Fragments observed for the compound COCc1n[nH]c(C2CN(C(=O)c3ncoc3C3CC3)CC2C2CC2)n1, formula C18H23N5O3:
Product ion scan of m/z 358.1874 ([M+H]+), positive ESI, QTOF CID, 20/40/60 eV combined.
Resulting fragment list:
BIG PEAKS (over 30%) | 358.188 [C18H24N5O3+], 136.040 [C7H6NO2+]
MID-SIZE PEAKS (5 to 30%) | 108.045 [C6H6NO+], 326.162 [C17H20N5O2+], 80.050 [C5H6N+]
SMALL PEAKS (up to 5%) | 249.136 [C12H17N4O2+], 245.129 [C14H17N2O2+], 162.103 [C9H12N3+], 298.156, 174.103 [C10H12N3+], 194.129 [C10H16N3O+], 134.097
Collision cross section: 186.9
